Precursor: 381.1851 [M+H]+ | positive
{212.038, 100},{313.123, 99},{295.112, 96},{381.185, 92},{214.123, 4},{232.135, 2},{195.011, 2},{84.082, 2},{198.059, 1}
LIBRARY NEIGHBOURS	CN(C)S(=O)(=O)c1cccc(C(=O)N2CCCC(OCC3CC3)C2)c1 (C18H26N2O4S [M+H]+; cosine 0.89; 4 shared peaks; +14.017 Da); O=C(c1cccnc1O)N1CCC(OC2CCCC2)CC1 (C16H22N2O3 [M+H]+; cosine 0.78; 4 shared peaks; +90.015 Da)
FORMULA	C19H28N2O4S
FRAGMENTS	313.123 C14H21N2O4S+, 295.112 C14H19N2O3S+, 214.123 C14H16NO+, 212.038 C9H10NO3S+
SMILES	Cc1cc(C(=O)N2CCC(OC3CCCC3)CC2)cc(S(N)(=O)=O)c1C
INSTRUMENT	Bruker timsTOF Pro 2
COLLISION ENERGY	20 eV
CCS	200.5
